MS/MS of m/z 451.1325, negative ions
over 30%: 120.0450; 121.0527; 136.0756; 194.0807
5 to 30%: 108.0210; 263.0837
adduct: [M+HCOO]-
neutral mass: 406.1351
formula: C23H22N2O3S
fragments: 194.0807 C10H12NO3-; 136.0756 C8H10NO-; 108.0210 C6H4O2-
smiles: c1ccc(C(c2c[nH]c3ccccc23)N(C)C(=O)COc2ccc(OC)cc2)s1
instrument: Orbitrap ID-X, MSn scans merged into one pseudo-MS2
collision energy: stepped or merged NCE 20/30/40/60
